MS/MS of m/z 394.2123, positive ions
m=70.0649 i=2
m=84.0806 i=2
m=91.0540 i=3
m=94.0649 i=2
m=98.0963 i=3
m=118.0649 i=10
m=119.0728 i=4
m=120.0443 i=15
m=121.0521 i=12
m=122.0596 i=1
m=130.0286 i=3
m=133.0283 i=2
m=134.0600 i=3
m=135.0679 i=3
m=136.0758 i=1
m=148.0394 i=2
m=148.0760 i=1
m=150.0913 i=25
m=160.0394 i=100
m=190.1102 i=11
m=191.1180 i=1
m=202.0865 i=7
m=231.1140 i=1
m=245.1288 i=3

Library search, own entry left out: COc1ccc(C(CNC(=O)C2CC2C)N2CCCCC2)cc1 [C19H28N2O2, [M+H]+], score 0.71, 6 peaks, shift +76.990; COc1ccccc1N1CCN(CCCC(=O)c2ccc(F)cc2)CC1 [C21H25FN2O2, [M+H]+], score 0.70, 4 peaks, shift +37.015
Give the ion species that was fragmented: [M+H]+
Anyone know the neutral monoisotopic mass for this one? 393.2052
Candidate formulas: C23H27N3O3 (-0.6 ppm), C20H31ClF3NO (+1.0 ppm), C21H32NO4P (-4.8 ppm); 31 CHNOPSFCl formulas within 5 ppm
Based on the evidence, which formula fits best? C23H27N3O3
Give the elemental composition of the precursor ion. C23H28N3O3+
Rings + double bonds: 12
Structure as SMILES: c1ccc2c(c1)C(=O)N(CCCCN1CCN(c3ccccc3OC)CC1)C2=O
Which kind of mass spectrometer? Orbitrap ID-X
CE: 60% (normalized)
